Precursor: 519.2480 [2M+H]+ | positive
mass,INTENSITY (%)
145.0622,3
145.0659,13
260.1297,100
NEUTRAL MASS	259.1208
FORMULA	C15H17NO3
PRECURSOR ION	C30H35N2O6+
FRAGMENTS	260.1297 C15H18NO3+; 145.0659 C10H9O+
SMILES	O=C(O)C1CCN(C(=O)c2ccc3c(c2)CCC3)C1
INSTRUMENT	Bruker timsTOF Pro 2
COLLISION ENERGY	40 eV
CCS	227.6
